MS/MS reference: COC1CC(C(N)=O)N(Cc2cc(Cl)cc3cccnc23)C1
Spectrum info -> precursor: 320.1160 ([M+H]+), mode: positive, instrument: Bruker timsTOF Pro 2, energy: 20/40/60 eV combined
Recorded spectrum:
strong (>30%): 176.0274 [C10H7ClN+] 320.1166 [C16H19ClN3O2+] 141.0585 [C10H7N+]
medium (5-30%): 243.0694 [C14H12ClN2+] 275.0955 [C15H16ClN2O+]
weak (<5%): 140.0505 [C10H6N+]
